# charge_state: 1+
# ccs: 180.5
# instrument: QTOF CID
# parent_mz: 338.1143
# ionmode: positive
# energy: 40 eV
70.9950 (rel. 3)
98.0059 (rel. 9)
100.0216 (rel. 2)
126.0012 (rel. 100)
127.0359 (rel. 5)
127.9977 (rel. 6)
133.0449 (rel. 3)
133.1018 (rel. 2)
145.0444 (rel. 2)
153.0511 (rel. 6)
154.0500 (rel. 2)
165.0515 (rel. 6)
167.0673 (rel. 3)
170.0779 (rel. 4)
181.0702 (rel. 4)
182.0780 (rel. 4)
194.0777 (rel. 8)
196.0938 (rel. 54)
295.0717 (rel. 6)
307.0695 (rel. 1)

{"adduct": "[M+H]+", "precursor_ion": "C16H18F2N3OS+", "fragments": "295.0717 C14H13F2N2OS+; 196.0938 C11H12F2N+; 194.0777 C11H10F2N+; 165.0515 C10H7F2+; 153.0511 C9H7F2+; 127.0359 C7H5F2+; 126.0012 C5H4NOS+; 98.0059 C4H4NS+", "formula": "C16H17F2N3OS", "rdbe": "9", "smiles": "Cc1ncsc1C(=O)NC1CCN(C)C1c1ccc(F)c(F)c1"}
